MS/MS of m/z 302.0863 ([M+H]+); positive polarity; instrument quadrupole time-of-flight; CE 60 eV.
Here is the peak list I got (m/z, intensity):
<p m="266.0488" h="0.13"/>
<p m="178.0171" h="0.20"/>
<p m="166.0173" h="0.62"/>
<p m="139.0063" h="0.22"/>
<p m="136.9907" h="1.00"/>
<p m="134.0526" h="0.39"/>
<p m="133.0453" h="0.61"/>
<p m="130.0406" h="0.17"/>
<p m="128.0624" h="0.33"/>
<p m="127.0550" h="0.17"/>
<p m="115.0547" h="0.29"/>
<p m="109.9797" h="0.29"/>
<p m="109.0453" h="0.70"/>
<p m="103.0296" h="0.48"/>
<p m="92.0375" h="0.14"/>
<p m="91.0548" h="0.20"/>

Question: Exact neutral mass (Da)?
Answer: 301.0782
Question: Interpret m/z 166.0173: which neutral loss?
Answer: C9H9F
Question: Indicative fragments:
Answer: 109.0453 = fluorobenzyl, 91.0548 = benzyl/tropylium
Question: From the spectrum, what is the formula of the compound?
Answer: C16H13ClFN3
Question: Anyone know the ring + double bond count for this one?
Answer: 11
Question: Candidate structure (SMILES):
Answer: Cc1cc(F)cc2c1CN(c1ncc(C#N)cc1Cl)CC2
Question: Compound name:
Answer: 5-chloro-6-(6-fluoro-8-methyl-1,2,3,4-tetrahydroisoquinolin-2-yl)pyridine-3-carbonitrile
